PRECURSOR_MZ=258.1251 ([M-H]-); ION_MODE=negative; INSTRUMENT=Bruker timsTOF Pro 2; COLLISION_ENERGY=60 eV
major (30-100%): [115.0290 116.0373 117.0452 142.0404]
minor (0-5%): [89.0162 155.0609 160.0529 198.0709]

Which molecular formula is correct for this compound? C14H17N3O2. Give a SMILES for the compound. O=C(NC1CCCC(O)C1)c1ccc2[nH]cnc2c1.
